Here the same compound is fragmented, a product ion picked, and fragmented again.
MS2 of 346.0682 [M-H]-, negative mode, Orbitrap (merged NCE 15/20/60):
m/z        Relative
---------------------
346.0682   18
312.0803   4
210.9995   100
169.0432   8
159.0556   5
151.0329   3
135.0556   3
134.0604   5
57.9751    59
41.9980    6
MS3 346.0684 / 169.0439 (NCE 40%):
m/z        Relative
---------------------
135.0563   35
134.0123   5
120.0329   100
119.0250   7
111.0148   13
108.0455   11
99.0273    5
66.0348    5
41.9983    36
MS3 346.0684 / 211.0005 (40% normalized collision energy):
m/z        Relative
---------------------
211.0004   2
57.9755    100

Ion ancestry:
C16H16N3O2S2-, minus C9H7NOS gives C7H9N2OS-
C16H16N3O2S2-, minus C8H9NO gives C8H7N2OS2-
Predicted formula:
C16H17N3O2S2
SMILES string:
Cc1ccccc1C(=O)NC(=S)Nc1sc(C)c(C)c1C(N)=O
